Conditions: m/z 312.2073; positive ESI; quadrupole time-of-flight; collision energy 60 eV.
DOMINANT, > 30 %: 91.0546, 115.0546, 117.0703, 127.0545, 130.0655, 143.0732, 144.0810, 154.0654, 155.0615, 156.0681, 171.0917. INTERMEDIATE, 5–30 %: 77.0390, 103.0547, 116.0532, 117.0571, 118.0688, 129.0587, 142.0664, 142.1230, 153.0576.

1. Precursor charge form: [M+H]+
2. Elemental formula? C19H25N3O
3. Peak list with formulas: 155.0615 C10H7N2+; 154.0654 C11H8N+; 91.0546 C7H7+
4. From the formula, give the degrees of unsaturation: 9
5. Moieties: tertiary amine, benzene ring, pyrrolidine, pyrazole
6. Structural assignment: Cc1cccc(-c2[nH]ncc2CN2CCC3(CCCOC3)C2)c1
7. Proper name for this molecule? 2-{[5-(3-methylphenyl)-1H-pyrazol-4-yl]methyl}-7-oxa-2-azaspiro[4.5]decane
